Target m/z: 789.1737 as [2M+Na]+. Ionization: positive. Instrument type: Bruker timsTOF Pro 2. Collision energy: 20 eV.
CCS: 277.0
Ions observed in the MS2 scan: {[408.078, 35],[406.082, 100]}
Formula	C21H18ClNO4
